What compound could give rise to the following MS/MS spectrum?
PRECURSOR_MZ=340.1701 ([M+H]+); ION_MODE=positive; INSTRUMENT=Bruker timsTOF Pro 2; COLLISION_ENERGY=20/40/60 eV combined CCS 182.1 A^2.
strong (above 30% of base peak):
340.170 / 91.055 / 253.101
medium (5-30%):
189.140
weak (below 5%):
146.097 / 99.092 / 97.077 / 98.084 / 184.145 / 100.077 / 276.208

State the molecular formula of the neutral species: C16H25N3O3S
What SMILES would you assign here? O=C(CCN1CCN(S(=O)(=O)Cc2ccccc2)CC1)N(C)C
What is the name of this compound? N,N-dimethyl-3-(4-phenylmethanesulfonylpiperazin-1-yl)propanamide
